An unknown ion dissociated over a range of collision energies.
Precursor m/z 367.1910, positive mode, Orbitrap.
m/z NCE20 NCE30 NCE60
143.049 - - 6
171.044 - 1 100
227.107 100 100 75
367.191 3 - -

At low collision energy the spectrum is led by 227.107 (C15H15O2+); at high energy, 171.044 (C11H7O2+) takes over.
The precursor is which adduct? [M+H]+. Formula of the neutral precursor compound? C23H26O4. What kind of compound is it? Organoheterocyclic compounds > Benzopyrans > 1-benzopyrans. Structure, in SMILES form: CC1(C)CC(=O)C(C2C3=C(CC(C)(C)CC3=O)Oc3ccccc32)C(=O)C1.
